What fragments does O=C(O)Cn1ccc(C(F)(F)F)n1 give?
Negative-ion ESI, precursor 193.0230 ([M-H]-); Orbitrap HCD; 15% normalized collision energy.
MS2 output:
{"masses": [129.0266,149.0328,193.0228,135.0172,68.9955],
 "heights": [100,87,46,8,2],
 "assignment": ["C5H3F2N2-","C5H4F3N2-","C6H4F3N2O2-","C4H2F3N2-","CF3-"]}
